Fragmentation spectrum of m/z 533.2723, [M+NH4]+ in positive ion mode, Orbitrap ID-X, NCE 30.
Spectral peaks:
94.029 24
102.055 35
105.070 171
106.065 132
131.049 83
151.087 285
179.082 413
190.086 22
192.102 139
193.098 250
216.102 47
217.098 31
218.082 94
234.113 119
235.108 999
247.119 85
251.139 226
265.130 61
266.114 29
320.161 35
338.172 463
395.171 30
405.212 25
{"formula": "C25H33N5O7", "groups": "carboxylic acid; amide; alcohol; benzene ring", "name": "Asterinin D", "smiles": "CCC(NC(=O)CC(NC(=O)C(CO)NC(=O)C(CC)NC(=O)c1ccc[nH]1)c1ccccc1)C(=O)O"}
